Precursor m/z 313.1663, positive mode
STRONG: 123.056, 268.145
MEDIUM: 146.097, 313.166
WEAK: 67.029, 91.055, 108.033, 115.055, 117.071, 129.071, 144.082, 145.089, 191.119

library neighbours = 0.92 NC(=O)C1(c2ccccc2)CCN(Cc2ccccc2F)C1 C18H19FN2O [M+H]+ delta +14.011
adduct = [M+H]+
formula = C17H20N4O2
smiles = CCc1cc(C(=O)N2CCC(C(N)=O)(c3ccccc3)C2)[nH]n1
name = 1-(3-ethyl-1H-pyrazole-5-carbonyl)-3-phenylpyrrolidine-3-carboxamide
instrument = Bruker timsTOF Pro 2
collision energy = stepped 20/40/60 eV
ccs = 174.8
